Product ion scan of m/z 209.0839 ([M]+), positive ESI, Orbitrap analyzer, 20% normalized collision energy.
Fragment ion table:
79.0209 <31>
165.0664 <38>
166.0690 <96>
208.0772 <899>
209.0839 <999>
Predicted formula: C11H12FNO2. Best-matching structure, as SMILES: O=C(O)c1ccc(F)c(N2CCCC2)c1. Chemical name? 4-fluoro-3-(pyrrolidin-1-yl)benzoic acid.
